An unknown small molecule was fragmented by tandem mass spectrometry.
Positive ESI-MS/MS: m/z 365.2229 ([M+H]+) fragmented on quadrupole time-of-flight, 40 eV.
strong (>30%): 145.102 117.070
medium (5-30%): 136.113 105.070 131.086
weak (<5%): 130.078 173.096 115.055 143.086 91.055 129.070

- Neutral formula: C23H28N2O2
- Can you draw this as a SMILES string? Cc1cccc(C2(C(=O)NCC(=O)Nc3c(C)cc(C)cc3C)CCC2)c1
- Name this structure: 2-{[1-(3-methylphenyl)cyclobutyl]formamido}-N-(2,4,6-trimethylphenyl)acetamide
